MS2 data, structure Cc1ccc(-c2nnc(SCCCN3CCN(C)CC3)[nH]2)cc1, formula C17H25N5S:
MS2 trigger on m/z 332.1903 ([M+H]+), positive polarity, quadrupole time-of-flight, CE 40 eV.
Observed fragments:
70.065,50 C4H8N+
98.084,14 C5H10N2+
98.097,4 C6H12N+
113.108,100 C6H13N2+
118.066,6
141.139,76 C8H17N2+
145.077,11
173.111,4 C8H17N2S+
191.052,10 C9H9N3S+
204.059,12 C10H10N3S+
232.091,44 C12H14N3S+
234.089,3
